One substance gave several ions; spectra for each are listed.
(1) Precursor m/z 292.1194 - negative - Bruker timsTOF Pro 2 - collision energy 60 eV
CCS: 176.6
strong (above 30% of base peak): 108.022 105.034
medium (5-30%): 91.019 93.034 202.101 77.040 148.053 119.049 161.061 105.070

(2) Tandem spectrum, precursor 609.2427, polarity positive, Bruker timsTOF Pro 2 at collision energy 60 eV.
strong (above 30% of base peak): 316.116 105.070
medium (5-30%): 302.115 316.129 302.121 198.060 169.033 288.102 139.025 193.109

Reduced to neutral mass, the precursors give 293.1267 from 292.1194 as [M-H]-, 293.1267 from 609.2427 as [2M+Na]+.
{"formula": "C15H19NO5", "fragments": "from the [M-H]- precursor, 202.101 C13H14O2-; 108.022 C6H4O2-; 105.034 C7H5O-; 93.034 C6H5O-; 91.019 C6H3O-", "smiles": "C(C(=O)O)C(C)CNC(=O)c1ccc2c(c1)OCCCO2"}
